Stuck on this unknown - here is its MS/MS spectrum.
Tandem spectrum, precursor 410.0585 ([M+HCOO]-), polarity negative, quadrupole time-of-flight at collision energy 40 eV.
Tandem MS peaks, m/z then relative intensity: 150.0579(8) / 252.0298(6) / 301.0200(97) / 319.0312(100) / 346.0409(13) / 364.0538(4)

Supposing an [M+HCOO]- ion, M works out to 410.0585 - 44.9982 = 365.0603 Da.
Considering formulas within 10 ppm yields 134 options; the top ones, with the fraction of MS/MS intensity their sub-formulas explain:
C16H16ClN3O3S +0.6 ppm, 100%
C22H8FN3O2 +0.7 ppm, 100%
C23H12NO2P -0.7 ppm, 100%
C13H11N5O8 -1.3 ppm, 100%
C12H15NO12 +2.4 ppm, 100%
C16H16ClN3O3S or C13H11N5O8? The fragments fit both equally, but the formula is C16H16ClN3O3S (+0.6 ppm, RDBE 10).
Fragment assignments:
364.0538 C16H15ClN3O3S-, loss of formic acid from the adduct (CH2O2)
346.0409 C16H13ClN3O2S-, loss of CH4O3
319.0312 C15H12ClN2O2S-, loss of C2H5NO3
301.0200 C15H10ClN2OS-, loss of C2H7NO4
Pieces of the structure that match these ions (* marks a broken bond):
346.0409 *C1(C(N)=O)CCCN(C(=O)c2csc(-c3cccc(Cl)c3)n2)C1
319.0312 *C1(O)CCCN(C(=O)c2csc(-c3cccc(Cl)c3)n2)C1
301.0200 *C1(*)CCCN(C(=O)c2csc(-c3cccc(Cl)c3)n2)C1
Name: 1-[2-(3-chlorophenyl)-1,3-thiazole-4-carbonyl]-3-hydroxypiperidine-3-carboxamide; Formula: C16H16ClN3O3S; SMILES: NC(=O)C1(O)CCCN(C(=O)c2csc(-c3cccc(Cl)c3)n2)C1
